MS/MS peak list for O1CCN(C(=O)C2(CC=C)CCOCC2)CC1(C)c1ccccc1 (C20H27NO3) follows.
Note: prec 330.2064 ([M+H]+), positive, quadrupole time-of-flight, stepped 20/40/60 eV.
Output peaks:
77.0389 130
79.0546 629
81.0702 999
91.0545 184
95.0859 150
107.0861 208
125.0968 990
330.2074 543
CCS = 172.2
